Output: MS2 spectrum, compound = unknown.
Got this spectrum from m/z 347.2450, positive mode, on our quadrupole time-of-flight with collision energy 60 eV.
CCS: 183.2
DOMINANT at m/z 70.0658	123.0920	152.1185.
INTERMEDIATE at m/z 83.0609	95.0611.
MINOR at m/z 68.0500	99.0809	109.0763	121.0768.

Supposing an [M+H]+ ion, M works out to 347.2450 - 1.0073 = 346.2377 Da.
Mass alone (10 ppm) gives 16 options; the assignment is C19H30N4O2, error +2.4 ppm, RDBE 7.
Product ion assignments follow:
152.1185 C8H14N3+, loss of C11H17NO2
123.0920 C7H11N2+, loss of C12H20N2O2
121.0768 C7H9N2+, loss of C12H22N2O2
109.0763 C6H9N2+, loss of C13H22N2O2
95.0611 C5H7N2+, loss of C14H24N2O2
83.0609 C4H7N2+, loss of C15H24N2O2
70.0658 C4H8N+, loss of C15H23N3O2; pyrrolinium (proline/pyrrolidine immonium)
Fragment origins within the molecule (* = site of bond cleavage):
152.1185 *N1CCC(c2nccn2C)C1
95.0611 *C(*)c1nccn1C
83.0609 *c1nccn1C
These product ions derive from Cn1ccnc1C1CCN(C(=O)C2CCCN2C(=O)CC(C)(C)C)C1, molecular formula C19H30N4O2.
